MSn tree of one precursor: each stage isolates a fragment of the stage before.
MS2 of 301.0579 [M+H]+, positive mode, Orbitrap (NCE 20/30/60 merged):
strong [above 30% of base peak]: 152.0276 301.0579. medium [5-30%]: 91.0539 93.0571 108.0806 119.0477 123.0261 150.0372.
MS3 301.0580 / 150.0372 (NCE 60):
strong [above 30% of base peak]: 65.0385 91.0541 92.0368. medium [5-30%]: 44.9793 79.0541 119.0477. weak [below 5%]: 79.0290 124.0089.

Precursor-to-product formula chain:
C14H13N4S2+, minus C6H5N3S gives C8H8NS+
Formula	C14H12N4S2
Name	1-(2,1,3-benzothiadiazol-5-yl)-3-(4-methylphenyl)thiourea
Smiles	Cc1ccc(NC(=S)Nc2ccc3nsnc3c2)cc1
